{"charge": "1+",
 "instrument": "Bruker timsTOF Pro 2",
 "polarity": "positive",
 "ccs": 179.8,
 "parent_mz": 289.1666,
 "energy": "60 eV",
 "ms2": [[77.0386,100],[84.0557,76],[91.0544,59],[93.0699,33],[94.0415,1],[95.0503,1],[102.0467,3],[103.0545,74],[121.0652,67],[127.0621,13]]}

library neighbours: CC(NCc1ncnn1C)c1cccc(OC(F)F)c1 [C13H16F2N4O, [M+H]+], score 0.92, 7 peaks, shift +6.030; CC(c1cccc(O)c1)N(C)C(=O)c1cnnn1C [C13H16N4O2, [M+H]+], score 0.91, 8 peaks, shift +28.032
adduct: [M+H]+
neutral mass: 288.1586
formula: C15H20N4O2
fragments: 121.0652 C8H9O+, 103.0545 C8H7+, 91.0544 C7H7+, 84.0557 C3H6N3+, 77.0386 C6H5+
diagnostic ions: 91.0544 = benzyl/tropylium; 77.0386 = phenyl
smiles: CC(C)Oc1ccc(C(C)NC(=O)c2cnnn2C)cc1
